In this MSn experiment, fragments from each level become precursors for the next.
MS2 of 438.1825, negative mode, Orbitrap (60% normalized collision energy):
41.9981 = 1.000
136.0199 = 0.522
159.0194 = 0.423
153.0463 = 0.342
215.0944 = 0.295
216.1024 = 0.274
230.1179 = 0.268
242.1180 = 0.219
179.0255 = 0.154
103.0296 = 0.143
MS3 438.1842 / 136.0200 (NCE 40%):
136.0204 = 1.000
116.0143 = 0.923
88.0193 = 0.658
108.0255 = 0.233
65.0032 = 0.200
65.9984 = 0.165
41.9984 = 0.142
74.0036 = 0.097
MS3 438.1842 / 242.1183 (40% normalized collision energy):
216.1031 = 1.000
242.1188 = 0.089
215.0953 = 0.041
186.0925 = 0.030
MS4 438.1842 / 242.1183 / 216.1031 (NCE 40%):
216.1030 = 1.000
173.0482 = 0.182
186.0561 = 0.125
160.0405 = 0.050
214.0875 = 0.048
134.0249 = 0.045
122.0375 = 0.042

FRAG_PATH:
C24H25FN3O4-, minus C17H22N2O3 gives C7H3FNO-
C24H25FN3O4-, minus C9H9FN2O2 gives C15H16NO2-, minus C2H2 gives C13H14NO2-
Precursor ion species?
[M-H]-
What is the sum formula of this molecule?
C24H26FN3O4
Candidate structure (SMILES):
CC1c2cc3c(cc2C2(CCCC2)CN1C(=O)Nc1ccc(F)c(C(N)=O)c1)OCCO3
